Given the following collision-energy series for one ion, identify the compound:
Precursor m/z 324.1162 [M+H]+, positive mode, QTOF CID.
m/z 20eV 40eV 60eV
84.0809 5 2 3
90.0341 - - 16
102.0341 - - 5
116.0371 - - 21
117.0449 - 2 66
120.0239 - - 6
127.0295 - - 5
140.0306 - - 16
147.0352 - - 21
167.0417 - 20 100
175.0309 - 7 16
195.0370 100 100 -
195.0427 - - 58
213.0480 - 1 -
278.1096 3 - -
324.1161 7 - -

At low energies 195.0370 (C9H5F2N2O+) dominates the spectrum; 167.0417 (C8H5F2N2+) does so at high energies.
Give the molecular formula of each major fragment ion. 195.0370 C9H5F2N2O+; 167.0417 C8H5F2N2+; 147.0352 C8H4FN2+; 117.0449 C7H5N2+; 116.0371 C7H4N2+; 90.0341 C6H4N+. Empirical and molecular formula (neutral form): C15H15F2N3O3. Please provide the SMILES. O=C(O)C1CCCCN1C(=O)c1ccc2[nH]c(C(F)F)nc2c1.
